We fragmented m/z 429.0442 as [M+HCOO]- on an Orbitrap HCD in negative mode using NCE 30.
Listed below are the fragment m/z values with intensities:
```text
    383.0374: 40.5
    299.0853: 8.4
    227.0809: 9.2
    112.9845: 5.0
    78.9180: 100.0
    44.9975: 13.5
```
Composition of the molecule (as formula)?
C19H17BrN2O2
Proposed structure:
O=C(Nc1cc2c3c(c1)CCC(=O)N3CCC2)c1ccccc1Br
